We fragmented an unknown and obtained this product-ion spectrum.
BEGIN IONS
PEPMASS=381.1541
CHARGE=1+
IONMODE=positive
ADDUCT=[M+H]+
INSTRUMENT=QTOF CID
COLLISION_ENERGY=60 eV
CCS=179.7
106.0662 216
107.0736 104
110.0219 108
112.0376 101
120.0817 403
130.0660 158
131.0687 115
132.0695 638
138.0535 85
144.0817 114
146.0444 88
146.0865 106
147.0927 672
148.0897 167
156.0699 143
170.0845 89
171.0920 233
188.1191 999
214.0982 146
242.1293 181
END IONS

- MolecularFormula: C18H19F3N4O2
- Enter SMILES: Cc1ccc(-n2nc(C)cc2NC(=O)C2CC(=O)N(CC(F)(F)F)C2)cc1
